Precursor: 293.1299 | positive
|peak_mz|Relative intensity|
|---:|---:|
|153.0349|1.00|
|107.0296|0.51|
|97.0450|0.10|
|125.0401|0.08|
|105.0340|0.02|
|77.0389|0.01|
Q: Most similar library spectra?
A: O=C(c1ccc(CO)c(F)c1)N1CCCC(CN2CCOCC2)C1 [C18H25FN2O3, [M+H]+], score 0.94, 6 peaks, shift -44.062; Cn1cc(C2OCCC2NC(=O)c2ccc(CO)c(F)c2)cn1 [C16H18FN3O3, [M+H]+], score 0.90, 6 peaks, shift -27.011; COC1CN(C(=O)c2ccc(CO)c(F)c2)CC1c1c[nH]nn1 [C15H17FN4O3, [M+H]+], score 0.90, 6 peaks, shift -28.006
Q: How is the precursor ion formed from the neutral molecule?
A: [M+H]+
Q: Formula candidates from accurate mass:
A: C15H17FN2O3 (+1.0 ppm), C13H19F3N2S (+1.8 ppm), C10H20F4N2OS (-2.1 ppm), C15H20N2O2S (-6.6 ppm), C15H17F5 (-8.3 ppm); 30 CHNOPSFCl formulas within 10 ppm
Q: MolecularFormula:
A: C15H17FN2O3
Q: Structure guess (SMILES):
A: O=C1NCC2C1CCCN2C(=O)c1ccc(CO)c(F)c1
Q: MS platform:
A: Bruker timsTOF Pro 2
Q: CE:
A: 40 eV
Q: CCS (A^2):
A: 169.4
